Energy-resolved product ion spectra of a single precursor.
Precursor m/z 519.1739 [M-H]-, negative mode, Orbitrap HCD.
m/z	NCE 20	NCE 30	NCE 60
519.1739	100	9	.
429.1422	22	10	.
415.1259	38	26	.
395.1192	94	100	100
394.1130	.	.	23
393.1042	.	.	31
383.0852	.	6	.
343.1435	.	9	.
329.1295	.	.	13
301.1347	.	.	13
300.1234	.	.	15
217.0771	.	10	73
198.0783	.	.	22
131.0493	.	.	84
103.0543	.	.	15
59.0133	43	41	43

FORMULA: C26H27F3N2O6
SMILES: CC(C)(CO)c1cc2cc(NC(=O)C3(c4ccc5c(c4)OC(F)(F)O5)CC3)c(F)cc2n1CC(O)CO
NAME: Tezacaftor
